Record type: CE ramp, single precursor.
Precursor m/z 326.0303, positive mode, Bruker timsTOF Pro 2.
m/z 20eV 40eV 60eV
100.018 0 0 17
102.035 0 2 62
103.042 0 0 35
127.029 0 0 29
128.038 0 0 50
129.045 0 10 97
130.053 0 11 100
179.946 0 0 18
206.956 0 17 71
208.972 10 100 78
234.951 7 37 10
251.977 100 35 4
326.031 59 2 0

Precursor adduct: [M+H]+
Write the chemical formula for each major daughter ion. 251.977 C9H7BrN3O+; 234.951 C9H4BrN2O+; 129.045 C8H5N2+; 127.029 C8H3N2+; 102.035 C4H5FNO+
Formula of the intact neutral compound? C13H13BrFN3O
Top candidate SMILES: c1cnc2c(Br)cc(C(=O)NC(C)(C)CF)cc2n1
